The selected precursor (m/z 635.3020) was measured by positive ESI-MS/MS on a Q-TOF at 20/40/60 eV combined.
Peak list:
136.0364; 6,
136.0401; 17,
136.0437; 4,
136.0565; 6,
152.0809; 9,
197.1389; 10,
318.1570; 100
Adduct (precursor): [2M+H]+
Anyone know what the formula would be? C15H19N5O3
In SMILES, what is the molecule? COc1ncccc1C(=O)N(C)CC1OCCC1c1ncn[nH]1
